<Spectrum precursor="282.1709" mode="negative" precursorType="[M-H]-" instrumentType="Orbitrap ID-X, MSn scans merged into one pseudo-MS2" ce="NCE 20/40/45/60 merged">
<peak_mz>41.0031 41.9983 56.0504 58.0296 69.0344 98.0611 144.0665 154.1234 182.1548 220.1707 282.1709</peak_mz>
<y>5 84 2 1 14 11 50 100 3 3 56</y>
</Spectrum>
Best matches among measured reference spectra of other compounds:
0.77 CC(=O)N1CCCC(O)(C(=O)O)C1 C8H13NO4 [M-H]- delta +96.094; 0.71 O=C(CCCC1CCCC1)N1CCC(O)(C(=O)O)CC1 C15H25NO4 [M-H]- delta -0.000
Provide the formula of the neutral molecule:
C15H25NO4
Output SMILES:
O=C(CC1CCCCCC1)N1CCC(O)(C(=O)O)CC1
Q: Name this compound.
1-(2-cycloheptylacetyl)-4-hydroxypiperidine-4-carboxylic acid
